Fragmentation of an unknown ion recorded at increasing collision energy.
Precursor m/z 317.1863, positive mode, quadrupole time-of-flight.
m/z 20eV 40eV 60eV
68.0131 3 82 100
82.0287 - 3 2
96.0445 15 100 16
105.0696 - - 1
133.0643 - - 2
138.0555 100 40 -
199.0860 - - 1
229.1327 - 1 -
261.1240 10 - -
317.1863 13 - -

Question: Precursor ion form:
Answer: [M+H]+
Question: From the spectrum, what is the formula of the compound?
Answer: C18H24N2O3
Question: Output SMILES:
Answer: CCc1noc(C)c1C(=O)Nc1cc(C(C)(C)C)ccc1OC
